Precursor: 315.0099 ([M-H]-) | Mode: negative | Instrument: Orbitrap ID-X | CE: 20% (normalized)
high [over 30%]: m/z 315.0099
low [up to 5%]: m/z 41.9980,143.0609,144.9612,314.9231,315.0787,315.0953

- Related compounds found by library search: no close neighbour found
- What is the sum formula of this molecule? C16H10Cl2N2O
- Moieties: amide; benzene ring; pyridine; aryl chloride
- Inferred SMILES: O=C(Nc1cnc2ccccc2c1)c1ccc(Cl)c(Cl)c1
- Identity: 3,4-dichloro-N-(quinolin-3-yl)benzamide
